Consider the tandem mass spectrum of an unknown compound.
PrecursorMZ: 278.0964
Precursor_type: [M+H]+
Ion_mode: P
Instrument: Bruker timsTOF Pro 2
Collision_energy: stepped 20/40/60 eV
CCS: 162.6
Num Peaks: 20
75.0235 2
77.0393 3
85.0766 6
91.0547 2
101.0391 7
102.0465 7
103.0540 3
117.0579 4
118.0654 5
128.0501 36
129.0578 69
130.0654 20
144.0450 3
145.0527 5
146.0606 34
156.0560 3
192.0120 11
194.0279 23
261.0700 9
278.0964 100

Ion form [M+H]+; neutral M computed as 278.0964 - 1.0073 = 277.0891.
Mass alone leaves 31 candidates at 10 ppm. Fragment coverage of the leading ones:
C11H9F2N7 +1.3 ppm, 78%
C13H15N3O2S +2.3 ppm, 98%
C18H12FNO -4.2 ppm, 77%
C14H16NO3P +8.5 ppm, 78%
C6H15F3N5O2P -8.7 ppm, 82%
On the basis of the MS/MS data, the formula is C13H15N3O2S (+2.3 ppm; 8 rings and double bonds).
Key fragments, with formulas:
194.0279 C9H8NO2S+, loss of C4H8N2
192.0120 C9H6NO2S+, loss of C4H10N2
130.0654 C9H8N+, loss of C4H8N2O2S
129.0578 C9H7N+, loss of C4H9N2O2S
128.0501 C9H6N+, loss of C4H10N2O2S
Our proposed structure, NC1CCN(S(=O)(=O)c2cccc3cnccc23)C1, matches the formula C13H15N3O2S.
